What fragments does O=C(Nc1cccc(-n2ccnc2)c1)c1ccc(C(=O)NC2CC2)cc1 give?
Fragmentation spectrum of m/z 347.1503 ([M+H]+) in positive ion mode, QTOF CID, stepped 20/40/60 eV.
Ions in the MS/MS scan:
30-100%:
104.0263 290.0932 [C17H12N3O2+] 347.1512 [C20H19N4O2+]
5-30%:
76.0315 [C6H4+] 144.0453 [C9H6NO+] 206.0841 [C14H10N2+] 207.0914 [C14H11N2+] 233.0952 234.1025 [C15H12N3+] 262.0981 [C16H12N3O+] 263.1054
0-5%:
116.0502 [C8H6N+]
